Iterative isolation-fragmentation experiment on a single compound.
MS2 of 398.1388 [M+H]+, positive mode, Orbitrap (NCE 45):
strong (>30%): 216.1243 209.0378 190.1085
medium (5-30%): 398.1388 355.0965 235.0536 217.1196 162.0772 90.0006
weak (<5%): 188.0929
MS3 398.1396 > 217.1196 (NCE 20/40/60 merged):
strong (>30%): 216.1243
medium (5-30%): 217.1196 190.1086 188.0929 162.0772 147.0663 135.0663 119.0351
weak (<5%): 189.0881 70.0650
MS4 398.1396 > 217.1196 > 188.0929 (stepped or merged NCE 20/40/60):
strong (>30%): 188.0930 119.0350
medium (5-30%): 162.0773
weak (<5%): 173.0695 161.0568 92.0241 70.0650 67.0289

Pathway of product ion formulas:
C18H20N7O2S+ -(C8H7NO2S)-> C10H13N6+ -(CH3N)-> C9H10N5+
1. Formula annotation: C18H19N7O2S
2. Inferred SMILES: CCn1cnc2c(N3CCN(C4=NS(=O)(=O)c5ccccc54)CC3)ncnc21
